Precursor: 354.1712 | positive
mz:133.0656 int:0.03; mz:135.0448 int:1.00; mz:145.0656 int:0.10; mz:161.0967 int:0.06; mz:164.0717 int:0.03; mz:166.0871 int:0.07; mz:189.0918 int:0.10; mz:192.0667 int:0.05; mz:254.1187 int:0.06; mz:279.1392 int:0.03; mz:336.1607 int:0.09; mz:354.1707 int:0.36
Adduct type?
[M+H]+
What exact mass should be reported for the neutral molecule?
353.1627
Formulas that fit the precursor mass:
C16H26F3NO2S (+0.8 ppm), C21H23NO4 (+3.4 ppm), C13H24F5NO4 (+3.9 ppm), C11H25Cl2N9 (+8.3 ppm), C19H23N5S (-9.9 ppm); 49 CHNOPSFCl formulas within 10 ppm
Which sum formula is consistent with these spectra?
C21H23NO4
Main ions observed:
189.0918 C12H13O2+; 145.0656 C10H9O+; 135.0448 C8H7O2+
What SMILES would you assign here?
CN(Cc1ccc(C(=O)O)cc1)C(=O)C1CCCOC1c1ccccc1
Which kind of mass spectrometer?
Bruker timsTOF Pro 2
CE:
20 eV
CCS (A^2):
188.6
